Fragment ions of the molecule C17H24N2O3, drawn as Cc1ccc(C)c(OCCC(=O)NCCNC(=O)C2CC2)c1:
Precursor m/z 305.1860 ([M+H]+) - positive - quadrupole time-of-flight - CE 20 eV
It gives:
m/z 69.0342|3 <C4H5O+>; 97.0768|6 <C5H9N2+>; 98.0607|5 <C5H8NO+>; 111.0925|12 <C6H11N2+>; 112.0764|91 <C6H10NO+>; 129.1030|39 <C6H13N2O+>; 135.0805|4 <C9H11O+>; 177.0916|18 <C11H13O2+>; 183.1145|3 <C9H15N2O2+>; 219.1500|100 <C13H19N2O+>; 220.1341|38 <C13H18NO2+>; 237.1601|25 <C13H21N2O2+>; 287.1757|11 <C17H23N2O2+>; 305.1866|34 <C17H25N2O3+>.
